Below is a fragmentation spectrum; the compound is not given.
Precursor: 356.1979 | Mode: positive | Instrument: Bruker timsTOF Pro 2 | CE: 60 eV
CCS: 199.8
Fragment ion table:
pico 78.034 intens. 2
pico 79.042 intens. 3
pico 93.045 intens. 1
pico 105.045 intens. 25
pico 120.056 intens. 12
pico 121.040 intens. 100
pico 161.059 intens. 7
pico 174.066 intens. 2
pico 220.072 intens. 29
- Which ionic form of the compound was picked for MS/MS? [M+H]+
- exact_mass_neutral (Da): 355.1896
- What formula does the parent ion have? C20H26N3O3+
- Fragment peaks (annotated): 220.072 C10H10N3O3+, 121.040 C6H5N2O+, 120.056 C6H6N3+
- Label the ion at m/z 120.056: C6H6N3+
- Chemical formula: C20H25N3O3
- Degrees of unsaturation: 10
- Output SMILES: CC1(C)C2CCC1(C)C(OC(=O)CCc1nc(-c3cccnc3)no1)C2
- What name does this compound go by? 1,7,7-trimethylbicyclo[2.2.1]heptan-2-yl 3-[3-(pyridin-3-yl)-1,2,4-oxadiazol-5-yl]propanoate
